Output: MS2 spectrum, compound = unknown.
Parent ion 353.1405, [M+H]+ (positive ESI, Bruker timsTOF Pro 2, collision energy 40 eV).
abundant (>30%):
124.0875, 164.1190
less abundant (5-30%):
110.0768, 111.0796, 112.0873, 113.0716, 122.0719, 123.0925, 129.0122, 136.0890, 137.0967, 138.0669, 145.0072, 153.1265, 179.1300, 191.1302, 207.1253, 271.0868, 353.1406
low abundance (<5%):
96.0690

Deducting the [M+H]+ adduct from the precursor gives 353.1405 - 1.0073 = 352.1332 Da.
How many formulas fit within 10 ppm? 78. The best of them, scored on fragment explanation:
C12H25N4O4PS -0.5 ppm, 98%
C11H21FN6O4S +0.9 ppm, 98%
C14H20N6O3S +4.2 ppm, 98%
Rather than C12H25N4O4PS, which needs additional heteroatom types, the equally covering C14H20N6O3S is selected (+4.2 ppm, RDBE 8).
Peak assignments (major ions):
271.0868 C10H15N4O3S+, loss of C4H6N2
207.1253 C10H15N4O+, loss of C4H6N2O2S
179.1300 C9H15N4+, loss of C5H6N2O3S
164.1190 C9H14N3+, loss of C5H7N3O3S
145.0072 C4H5N2O2S+, loss of C10H16N4O
124.0875 C6H10N3+, loss of C8H11N3O3S
123.0925 C7H11N2+, loss of C7H10N4O3S
113.0716 C5H9N2O+, loss of C9H12N4O2S
112.0873 C5H10N3+, loss of C9H11N3O3S
Assigned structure Cn1nc(C)cc1N1CCCC(NS(=O)(=O)c2ccnn2C)C1=O; molecular formula C14H20N6O3S.
